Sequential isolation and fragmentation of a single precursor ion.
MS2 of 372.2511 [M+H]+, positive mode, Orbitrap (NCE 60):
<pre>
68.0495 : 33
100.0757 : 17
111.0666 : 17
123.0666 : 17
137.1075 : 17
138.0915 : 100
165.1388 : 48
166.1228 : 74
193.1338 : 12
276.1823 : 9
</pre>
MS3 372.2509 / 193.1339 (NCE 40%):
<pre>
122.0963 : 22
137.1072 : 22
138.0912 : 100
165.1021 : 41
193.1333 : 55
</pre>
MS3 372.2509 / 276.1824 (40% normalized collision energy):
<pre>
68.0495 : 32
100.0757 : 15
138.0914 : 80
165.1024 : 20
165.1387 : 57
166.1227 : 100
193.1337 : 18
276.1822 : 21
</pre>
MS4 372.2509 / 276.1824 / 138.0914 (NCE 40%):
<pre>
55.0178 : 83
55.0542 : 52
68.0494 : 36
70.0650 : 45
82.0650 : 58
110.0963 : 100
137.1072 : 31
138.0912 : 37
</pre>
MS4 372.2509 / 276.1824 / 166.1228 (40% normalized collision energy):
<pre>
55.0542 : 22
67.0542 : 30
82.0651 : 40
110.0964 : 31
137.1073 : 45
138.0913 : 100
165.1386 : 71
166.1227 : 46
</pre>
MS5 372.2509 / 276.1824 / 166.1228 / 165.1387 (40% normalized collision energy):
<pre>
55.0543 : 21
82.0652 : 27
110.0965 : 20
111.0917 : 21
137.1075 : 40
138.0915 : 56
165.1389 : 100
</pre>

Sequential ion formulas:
C19H30N7O+, minus C5H8N2 gives C14H22N5O+, minus C6H10N4 gives C8H12NO+
C19H30N7O+, minus C5H8N2 gives C14H22N5O+, minus C4H6N4 gives C10H16NO+
formula	C19H29N7O
smiles	Cc1cc(C)n(Cc2nnc(N3CCC(N4CCCCC4=O)CC3)n2C)n1
